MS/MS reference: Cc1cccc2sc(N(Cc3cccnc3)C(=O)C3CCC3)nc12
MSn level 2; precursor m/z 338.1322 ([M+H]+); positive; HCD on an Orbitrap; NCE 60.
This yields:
m/z (Th) | intensity | ion
:-: | :-: | :-:
55.0541 | 38 | C4H7+
92.0493 | 73 | C6H6N+
93.0571 | 100 | C6H7N+
150.0370 | 28 | C8H8NS+
239.0638 | 94 | C14H11N2S+
255.0824 | 27 | 
256.0902 | 26 | C14H14N3S+
292.0904 | 25 | C17H14N3S+
